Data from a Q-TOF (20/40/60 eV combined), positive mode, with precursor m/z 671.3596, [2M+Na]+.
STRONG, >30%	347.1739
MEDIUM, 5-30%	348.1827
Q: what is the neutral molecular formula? C20H24N2O2
Formula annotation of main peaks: 347.1739 C20H24N2NaO2+
